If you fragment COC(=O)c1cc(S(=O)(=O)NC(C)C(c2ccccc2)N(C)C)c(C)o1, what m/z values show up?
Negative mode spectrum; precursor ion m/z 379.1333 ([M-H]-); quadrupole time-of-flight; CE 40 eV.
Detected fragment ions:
63.9625[3] (O2S-)
64.9713[2] (HO2S-)
77.9661[6] (NO2S-)
79.0191[21] (C5H3O-)
120.0452[9]
139.0395[100] (C7H7O3-)
149.0627[2]
203.0018[73] (C7H7O5S-)
241.1007[3] (C11H17N2O2S-)
244.0274[8] (C9H10NO5S-)
Collision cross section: 190.8
